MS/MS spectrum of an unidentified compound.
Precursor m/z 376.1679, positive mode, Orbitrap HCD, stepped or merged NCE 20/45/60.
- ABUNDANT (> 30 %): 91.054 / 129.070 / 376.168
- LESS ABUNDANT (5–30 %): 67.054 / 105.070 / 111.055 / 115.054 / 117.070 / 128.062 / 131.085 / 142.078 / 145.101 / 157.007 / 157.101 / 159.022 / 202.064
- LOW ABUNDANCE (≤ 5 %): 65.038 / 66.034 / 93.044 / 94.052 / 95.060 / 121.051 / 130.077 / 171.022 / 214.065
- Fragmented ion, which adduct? [M+H]+
- Elemental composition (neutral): C19H25N3O3S
- What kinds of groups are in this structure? aniline nitrogen; sulfonamide; benzene ring; pyridine
- Annotated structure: CN(C)S(=O)(=O)c1ccc(NCC2(c3ccccc3)CCOCC2)nc1
